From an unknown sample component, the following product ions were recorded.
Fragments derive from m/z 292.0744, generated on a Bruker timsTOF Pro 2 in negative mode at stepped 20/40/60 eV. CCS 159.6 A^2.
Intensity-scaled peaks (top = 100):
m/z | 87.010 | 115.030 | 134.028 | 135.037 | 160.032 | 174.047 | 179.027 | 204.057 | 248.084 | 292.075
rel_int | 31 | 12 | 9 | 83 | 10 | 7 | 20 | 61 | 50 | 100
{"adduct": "[M-H]-", "formula": "C13H12FN3O4", "rdbe": "9", "groups": "carboxylic acid, amide, benzene ring, morpholine, imidazole, aryl fluoride", "smiles": "O=C(O)C1CN(C(=O)c2cc(F)cc3[nH]cnc23)CCO1"}
